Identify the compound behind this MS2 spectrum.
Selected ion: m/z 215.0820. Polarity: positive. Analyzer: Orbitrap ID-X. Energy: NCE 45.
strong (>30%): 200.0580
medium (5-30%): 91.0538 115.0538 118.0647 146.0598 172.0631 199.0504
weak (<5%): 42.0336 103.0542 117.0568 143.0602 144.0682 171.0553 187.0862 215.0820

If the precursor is [M+H-H2O]+, then M = 215.0820 + 17.0033 = 232.0853 Da.
6 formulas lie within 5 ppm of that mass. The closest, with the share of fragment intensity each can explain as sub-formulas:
C7H15F3N2OS -1.9 ppm, 65%
C12H12N2O3 +2.1 ppm, 100%
C9H13FN2O4 -2.8 ppm, 13%
C9H16ClF3O +4.8 ppm, 64%
Flag: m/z 172.0631 has no C7H15F3N2OS-derived formula; C12H12N2O3 gives C10H8N2O+.
Formula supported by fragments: C12H12N2O3, +2.1 ppm, RDBE 8.
Working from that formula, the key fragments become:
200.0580 C11H8N2O2+, loss of a methyl radical (CH3)
199.0504 C11H7N2O2+, loss of CH4
172.0631 C10H8N2O+, loss of C2H3O
171.0553 C10H7N2O+, loss of C2H4O
144.0682 C9H8N2+, loss of C3H3O2
143.0602 C9H7N2+, loss of C3H4O2
91.0538 C7H7+, loss of C5H4N2O2
Taken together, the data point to 3-(2-methoxyphenyl)-1-methyl-1H-pyrazole-4-carboxylic acid (C12H12N2O3; COc1ccccc1-c1nn(C)cc1C(=O)O).
